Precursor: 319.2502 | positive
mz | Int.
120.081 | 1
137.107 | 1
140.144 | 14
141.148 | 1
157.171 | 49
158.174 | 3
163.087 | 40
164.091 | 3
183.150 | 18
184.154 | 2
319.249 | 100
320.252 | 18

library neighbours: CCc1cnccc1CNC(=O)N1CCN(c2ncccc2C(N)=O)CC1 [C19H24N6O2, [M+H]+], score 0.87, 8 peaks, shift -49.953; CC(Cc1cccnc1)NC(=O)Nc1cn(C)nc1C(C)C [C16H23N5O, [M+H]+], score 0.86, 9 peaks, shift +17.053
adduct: [M+H]+
candidate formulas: C15H31FN4O2 (-0.6 ppm), C16H35N2O2P (-2.2 ppm), C17H35ClN2O (-2.7 ppm), C18H30N4O (+3.0 ppm), C18H38S2 (+4.5 ppm); 8 CHNOPSFCl formulas within 10 ppm
formula: C18H30N4O
smiles: Cc1cc(C)c(CNC(=O)NCC2N(C)CCCC2(C)C)cn1
instrument: Bruker timsTOF Pro 2
collision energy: 20 eV
ccs: 180.2
